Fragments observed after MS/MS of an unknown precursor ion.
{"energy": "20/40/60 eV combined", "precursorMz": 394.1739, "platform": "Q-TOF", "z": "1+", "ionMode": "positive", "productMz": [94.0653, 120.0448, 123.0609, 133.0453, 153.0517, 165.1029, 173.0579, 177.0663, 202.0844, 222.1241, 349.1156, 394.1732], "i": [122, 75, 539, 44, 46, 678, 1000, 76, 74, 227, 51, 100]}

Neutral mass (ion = [M+H]+): 394.1739 - 1.0073 = 393.1666 Da.
At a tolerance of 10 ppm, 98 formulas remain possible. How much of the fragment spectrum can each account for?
C20H22F3N3O2 +0.5 ppm, 100%
C18H19N9O2 +1.2 ppm, 100%
C13H22F3N9S -1.2 ppm, 100%
C15H20FN9O3 -1.8 ppm, 100%
Coverage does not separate C20H22F3N3O2 from C18H19N9O2; the formula is C20H22F3N3O2 (+0.5 ppm, RDBE 10).
Taking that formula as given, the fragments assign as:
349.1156 C18H16F3N2O2+, loss of dimethylamine or ethylamine (C2H7N)
222.1241 C11H16N3O2+, loss of C9H7F3
202.0844 C10H11F3N+, loss of C10H12N2O2
177.0663 C9H9N2O2+, loss of C11H14F3N
173.0579 C9H8F3+, loss of C11H15N3O2
120.0448 C7H6NO+, loss of C13H17F3N2O
94.0653 C6H8N+, loss of C14H15F3N2O2
Fragment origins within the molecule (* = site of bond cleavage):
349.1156 *C(=O)c1cccc(NC(=O)CNC(c2ccc(C)cc2)C(F)(F)F)c1
222.1241 *NCC(=O)Nc1cccc(C(=O)NCC)c1
202.0844 *CNC(c1ccc(C)cc1)C(F)(F)F
173.0579 *C(c1ccc(C)cc1)C(F)(F)F
Everything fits CCNC(=O)c1cccc(NC(=O)CNC(c2ccc(C)cc2)C(F)(F)F)c1, a C20H22F3N3O2 molecule.
